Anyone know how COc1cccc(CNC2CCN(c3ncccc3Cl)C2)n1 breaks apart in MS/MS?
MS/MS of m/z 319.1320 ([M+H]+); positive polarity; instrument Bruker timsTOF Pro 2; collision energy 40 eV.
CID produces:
strong (>30%): 141.0219 [C6H6ClN2+] 153.0220 [C7H6ClN2+] 181.0532 [C9H10ClN2+]
medium (5-30%): 111.9955 [C5H3ClN+] 122.0605 [C7H8NO+] 139.0063 [C6H4ClN2+] 145.0765 [C9H9N2+] 155.0376 [C7H8ClN2+] 166.0300 169.0430 179.0375 [C9H8ClN2+]
